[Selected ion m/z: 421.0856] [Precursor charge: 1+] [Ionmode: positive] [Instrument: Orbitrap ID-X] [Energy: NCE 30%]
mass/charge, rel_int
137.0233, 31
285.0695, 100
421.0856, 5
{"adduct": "[M+H]+", "candidate_formulas": "C22H16N2O5S (+0.8 ppm), C17H23Cl2N2O4P (+2.6 ppm), C23H18ClN2O2P (-2.7 ppm), C11H18F2N4O9S (+4.9 ppm); 140 CHNOPSFCl formulas within 5 ppm", "formula": "C22H16N2O5S", "smiles": "O=C(Nc1nc(-c2ccc(O)c(O)c2)c(-c2ccccc2)s1)c1ccc(O)c(O)c1", "name": "COH29"}
